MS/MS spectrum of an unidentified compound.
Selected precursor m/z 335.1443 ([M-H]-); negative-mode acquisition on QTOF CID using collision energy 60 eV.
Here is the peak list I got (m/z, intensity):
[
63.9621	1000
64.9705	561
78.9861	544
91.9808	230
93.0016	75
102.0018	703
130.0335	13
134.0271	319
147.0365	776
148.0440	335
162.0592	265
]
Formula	C17H24N2O3S
Groups	amide; sulfonamide; benzene ring
Smiles	O=C(NCCS(=O)(=O)NCC1CCC1)C1CC1c1ccccc1
